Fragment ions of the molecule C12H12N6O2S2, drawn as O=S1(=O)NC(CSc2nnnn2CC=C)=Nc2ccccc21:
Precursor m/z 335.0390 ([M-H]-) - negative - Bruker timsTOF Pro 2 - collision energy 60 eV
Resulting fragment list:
(81.0447, 27) (107.0369, 17)[C4H3N4-] (117.0456, 97)[C7H5N2-] (130.0534, 95)[C8H6N2-] (161.0175, 79) (194.0151, 100) (206.0028, 20) (224.9792, 70)[C8H5N2O2S2-]
CCS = 177.4
